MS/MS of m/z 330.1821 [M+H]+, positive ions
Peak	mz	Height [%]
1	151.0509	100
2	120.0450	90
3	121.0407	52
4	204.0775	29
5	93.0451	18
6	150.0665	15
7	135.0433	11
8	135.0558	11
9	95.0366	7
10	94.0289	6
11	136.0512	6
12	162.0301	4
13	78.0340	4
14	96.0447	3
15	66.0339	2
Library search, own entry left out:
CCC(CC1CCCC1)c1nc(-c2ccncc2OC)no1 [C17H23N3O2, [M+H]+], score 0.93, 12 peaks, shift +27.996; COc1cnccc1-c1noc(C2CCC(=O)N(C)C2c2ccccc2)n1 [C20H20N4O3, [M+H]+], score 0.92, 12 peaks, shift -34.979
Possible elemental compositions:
C18H23N3O3 (+2.7 ppm), C15H27ClF3NO (+4.5 ppm), C12H28ClN3O5 (+9.3 ppm); 35 CHNOPSFCl formulas within 10 ppm
Chemical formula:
C18H23N3O3
Assigned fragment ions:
204.0775 C10H10N3O2+, 151.0509 C7H7N2O2+, 121.0407 C6H5N2O+
Translate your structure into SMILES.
COc1cnccc1-c1noc(C2CC(O)(C3CCCCC3)C2)n1
Instrument:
Bruker timsTOF Pro 2
Energy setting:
60 eV
Collision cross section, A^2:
192.3
